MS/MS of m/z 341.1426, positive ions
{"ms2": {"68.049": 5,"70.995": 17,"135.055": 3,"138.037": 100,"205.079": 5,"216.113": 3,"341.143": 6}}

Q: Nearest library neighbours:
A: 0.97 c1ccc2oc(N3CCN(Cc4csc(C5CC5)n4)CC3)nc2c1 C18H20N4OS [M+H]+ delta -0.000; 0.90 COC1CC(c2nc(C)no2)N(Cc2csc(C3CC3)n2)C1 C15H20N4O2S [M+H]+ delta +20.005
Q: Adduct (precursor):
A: [M+H]+
Q: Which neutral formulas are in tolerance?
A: C18H20N4OS (-1.3 ppm), C11H17FN10S (+3.2 ppm), C13H24O10 (-4.8 ppm); 29 CHNOPSFCl formulas within 5 ppm
Q: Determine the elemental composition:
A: C18H20N4OS
Q: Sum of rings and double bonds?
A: 11
Q: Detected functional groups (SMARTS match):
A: amide, benzene ring, pyrazole, thiazole
Q: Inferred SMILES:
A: CCC(C(=O)NCCc1csc(-n2cccn2)n1)c1ccccc1
Q: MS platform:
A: Orbitrap ID-X
Q: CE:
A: NCE 45
